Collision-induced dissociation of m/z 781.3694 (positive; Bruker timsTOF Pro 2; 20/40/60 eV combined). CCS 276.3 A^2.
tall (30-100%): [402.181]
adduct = [2M+Na]+
neutral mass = 379.1896
formula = C22H25N3O3
rdbe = 12
